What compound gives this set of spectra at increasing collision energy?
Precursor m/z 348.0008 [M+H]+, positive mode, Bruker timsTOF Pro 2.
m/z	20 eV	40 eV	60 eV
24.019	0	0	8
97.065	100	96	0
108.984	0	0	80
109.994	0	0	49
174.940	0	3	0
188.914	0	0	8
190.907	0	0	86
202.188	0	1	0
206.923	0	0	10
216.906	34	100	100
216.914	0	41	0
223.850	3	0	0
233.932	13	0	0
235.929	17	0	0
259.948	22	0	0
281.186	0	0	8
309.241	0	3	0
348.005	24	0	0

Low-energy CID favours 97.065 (C6H9O+), whereas high-energy CID favours 216.906 (C7H3BrClO+).
Main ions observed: 259.948 C9H8BrClNO+; 233.932 C7H6BrClNO+; 216.906 C7H3BrClO+; 109.994 C6H3Cl+; 108.984 C6H2Cl+; 97.065 C6H9O+. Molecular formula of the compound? C13H15BrClNO3. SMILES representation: CC1OCCC1(O)CNC(=O)c1ccc(Br)cc1Cl. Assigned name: 4-bromo-2-chloro-N-[(3-hydroxy-2-methyloxolan-3-yl)methyl]benzamide.
